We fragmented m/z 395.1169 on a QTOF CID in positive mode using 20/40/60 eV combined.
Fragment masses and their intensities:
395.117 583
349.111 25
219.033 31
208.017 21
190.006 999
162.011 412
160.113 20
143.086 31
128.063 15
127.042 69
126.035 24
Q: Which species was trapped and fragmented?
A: [M+H]+
Q: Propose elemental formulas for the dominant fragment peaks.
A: 190.006 C10H5ClNO+, 162.011 C9H5ClN+, 127.042 C9H5N+
Q: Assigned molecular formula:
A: C22H19ClN2O3
Q: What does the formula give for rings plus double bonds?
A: 14
Q: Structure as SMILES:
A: Clc1cc(C(=O)N2CCC(C(=O)O)(c3ccccc3)CC2)c2ncccc2c1
